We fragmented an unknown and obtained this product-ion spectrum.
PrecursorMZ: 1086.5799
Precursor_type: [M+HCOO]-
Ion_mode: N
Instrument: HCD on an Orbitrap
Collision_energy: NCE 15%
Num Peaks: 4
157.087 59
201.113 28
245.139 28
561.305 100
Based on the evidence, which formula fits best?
C53H87NO19
Structure, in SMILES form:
CCC1OC(=O)CC(OC(C)=O)C(C)C(OC2OC(C)C(OC3CC(C)(O)C(OC(=O)CC(C)C)C(C)O3)C(N(C)C)C2O)C(CC=O)CC(C)C(=O)C=CC(C)=CC1COC1OC(C)C(O)C(OC)C1OC
Compound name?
Tylvalosin
Occurrence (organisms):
Streptomyces thermotolerans
